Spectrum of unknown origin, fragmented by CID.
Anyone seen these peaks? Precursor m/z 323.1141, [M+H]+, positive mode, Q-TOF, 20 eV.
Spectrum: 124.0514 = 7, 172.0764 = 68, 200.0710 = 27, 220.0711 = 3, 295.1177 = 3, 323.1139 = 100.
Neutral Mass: 322.1066
Precursor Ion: C17H15N4O3+
Fragments: 172.0764 C11H10NO+, 124.0514 C5H6N3O+
Formula: C17H14N4O3
Rdbe: 13
Groups: benzene ring
Smiles: Cc1oc(-c2ccccc2)nc1Cc1nc(Cc2ccon2)no1
